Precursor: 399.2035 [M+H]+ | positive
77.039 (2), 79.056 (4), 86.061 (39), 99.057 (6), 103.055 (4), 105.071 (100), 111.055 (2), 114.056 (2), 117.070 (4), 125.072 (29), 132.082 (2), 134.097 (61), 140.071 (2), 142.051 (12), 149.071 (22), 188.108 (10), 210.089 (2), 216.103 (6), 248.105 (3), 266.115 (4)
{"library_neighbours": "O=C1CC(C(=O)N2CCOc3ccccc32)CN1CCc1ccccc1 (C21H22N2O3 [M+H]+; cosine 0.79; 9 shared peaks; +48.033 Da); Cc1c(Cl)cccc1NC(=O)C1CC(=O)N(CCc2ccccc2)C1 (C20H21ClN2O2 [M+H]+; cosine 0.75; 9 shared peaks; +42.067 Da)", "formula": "C21H26N4O4", "precursor_ion": "C21H27N4O4+", "fragments": "149.071 C8H9N2O+; 134.097 C9H12N+; 125.072 C6H9N2O+; 105.071 C8H9+; 86.061 C4H8NO+", "smiles": "CCc1nnc(C2CC(O)CN2C(=O)C2CC(=O)N(CCc3ccccc3)C2)o1", "instrument": "Bruker timsTOF Pro 2", "collision_energy": "40 eV", "ccs": "190.8"}
